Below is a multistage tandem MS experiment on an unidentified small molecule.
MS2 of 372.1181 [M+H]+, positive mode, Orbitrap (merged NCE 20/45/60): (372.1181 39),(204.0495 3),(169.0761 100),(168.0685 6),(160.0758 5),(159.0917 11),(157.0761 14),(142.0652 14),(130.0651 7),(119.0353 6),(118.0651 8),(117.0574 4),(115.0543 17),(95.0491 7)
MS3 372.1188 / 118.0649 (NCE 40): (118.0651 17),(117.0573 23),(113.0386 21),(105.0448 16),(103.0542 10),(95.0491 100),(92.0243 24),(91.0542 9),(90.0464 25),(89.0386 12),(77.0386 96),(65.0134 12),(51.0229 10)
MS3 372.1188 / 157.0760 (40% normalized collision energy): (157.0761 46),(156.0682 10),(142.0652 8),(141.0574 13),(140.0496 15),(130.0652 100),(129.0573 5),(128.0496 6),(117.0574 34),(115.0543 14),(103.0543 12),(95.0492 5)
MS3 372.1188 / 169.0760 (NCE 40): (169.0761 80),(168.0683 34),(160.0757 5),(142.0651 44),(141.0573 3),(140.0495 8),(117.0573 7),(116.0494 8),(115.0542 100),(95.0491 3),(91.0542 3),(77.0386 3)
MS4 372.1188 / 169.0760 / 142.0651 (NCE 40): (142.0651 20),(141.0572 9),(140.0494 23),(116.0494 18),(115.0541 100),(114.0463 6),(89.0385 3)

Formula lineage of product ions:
C17H13F3N7+, minus C7H4F3N5 gives C10H9N2+
C17H13F3N7+, minus C6H4F3N5 gives C11H9N2+, minus CHN gives C10H8N+
Question: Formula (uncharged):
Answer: C17H12F3N7
Question: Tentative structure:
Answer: FC(F)(F)c1nc(N2Cc3cnn(-c4ccccc4)c3C2)c2[nH]cnc2n1
